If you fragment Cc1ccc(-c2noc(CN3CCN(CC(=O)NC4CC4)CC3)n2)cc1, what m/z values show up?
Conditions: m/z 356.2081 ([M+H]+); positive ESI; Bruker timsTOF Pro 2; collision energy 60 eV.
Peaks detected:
m/z 145.077 4 | 111.092 59 | 98.084 100 | 97.077 27 | 96.068 5 | 91.055 2 | 84.081 3 | 83.061 23 | 82.066 13 | 70.066 3.
